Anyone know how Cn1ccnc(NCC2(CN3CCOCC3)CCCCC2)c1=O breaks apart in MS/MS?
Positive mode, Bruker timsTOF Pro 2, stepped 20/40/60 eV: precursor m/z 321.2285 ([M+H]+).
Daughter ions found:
Faint (up to 5%): 83.061 [C4H7N2+]	109.102 [C8H13+] | Moderate (5 to 30%): 100.076 [C5H10NO+]	111.056 [C5H7N2O+]	126.067 [C5H8N3O+]	196.170 [C12H22NO+] | Intense (over 30%): 138.067 [C6H8N3O+]	234.161 [C13H20N3O+]	321.229 [C17H29N4O2+]
